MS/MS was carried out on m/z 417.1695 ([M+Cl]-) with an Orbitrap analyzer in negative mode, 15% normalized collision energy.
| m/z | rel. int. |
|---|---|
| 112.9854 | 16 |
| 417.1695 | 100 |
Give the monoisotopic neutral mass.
382.2005
Identify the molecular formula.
C21H26N4O3
